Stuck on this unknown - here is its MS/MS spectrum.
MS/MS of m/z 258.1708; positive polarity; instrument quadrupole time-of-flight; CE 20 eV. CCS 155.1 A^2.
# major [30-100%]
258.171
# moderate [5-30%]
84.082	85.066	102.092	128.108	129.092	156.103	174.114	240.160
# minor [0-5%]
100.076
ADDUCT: [M+H]+
FORMULA: C13H23NO4
SMILES: C(C)(OCC1CCCO1)C(=O)N1CCCC1CO
